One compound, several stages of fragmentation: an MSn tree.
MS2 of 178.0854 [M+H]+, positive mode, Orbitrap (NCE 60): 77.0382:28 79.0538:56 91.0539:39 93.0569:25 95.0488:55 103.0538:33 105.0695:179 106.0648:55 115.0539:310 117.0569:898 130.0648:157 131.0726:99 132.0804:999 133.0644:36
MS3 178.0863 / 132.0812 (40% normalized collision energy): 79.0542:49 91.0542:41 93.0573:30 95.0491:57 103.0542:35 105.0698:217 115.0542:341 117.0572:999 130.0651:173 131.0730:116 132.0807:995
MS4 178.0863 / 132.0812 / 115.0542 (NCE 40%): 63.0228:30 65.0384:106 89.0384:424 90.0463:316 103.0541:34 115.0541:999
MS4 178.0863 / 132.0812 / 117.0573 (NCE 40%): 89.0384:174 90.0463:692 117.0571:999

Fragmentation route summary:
C10H12NO2+, minus CH2O2 gives C9H10N+, minus H3N gives C9H7+
C10H12NO2+, minus CH2O2 gives C9H10N+, minus CH3 gives C8H7N+
{"formula": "C10H11NO2", "smiles": "O=C(O)C1CCNc2ccccc21"}
